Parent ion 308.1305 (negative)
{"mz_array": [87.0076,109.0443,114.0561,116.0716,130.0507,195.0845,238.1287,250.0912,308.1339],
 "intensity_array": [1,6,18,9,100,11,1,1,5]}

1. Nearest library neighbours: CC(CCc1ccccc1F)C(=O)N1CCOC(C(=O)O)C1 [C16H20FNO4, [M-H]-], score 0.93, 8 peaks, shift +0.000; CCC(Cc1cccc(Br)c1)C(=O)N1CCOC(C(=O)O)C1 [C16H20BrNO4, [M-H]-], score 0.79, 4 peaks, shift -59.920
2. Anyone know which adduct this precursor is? [M-H]-
3. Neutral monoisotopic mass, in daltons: 309.1376
4. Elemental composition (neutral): C16H20FNO4
5. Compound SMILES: CC(CCc1cccc(F)c1)C(=O)N1CCOC(C(=O)O)C1
6. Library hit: 4-[4-(3-fluorophenyl)-2-methylbutanoyl]morpholine-2-carboxylic acid
7. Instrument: Bruker timsTOF Pro 2
8. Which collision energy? 40 eV
9. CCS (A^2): 171.9
